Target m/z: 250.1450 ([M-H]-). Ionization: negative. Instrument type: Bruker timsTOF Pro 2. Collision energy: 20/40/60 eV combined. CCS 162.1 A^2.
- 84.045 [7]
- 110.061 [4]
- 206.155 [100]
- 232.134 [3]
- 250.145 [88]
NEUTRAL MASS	251.1521
FORMULA	C14H21NO3
FRAGMENTS	232.134 C14H18NO2-, 206.155 C13H20NO-, 110.061 C6H8NO-, 84.045 C4H6NO-
RDBE	5
SMILES	O=C(O)C1CC1C(=O)NC1CCCC(C2CC2)C1
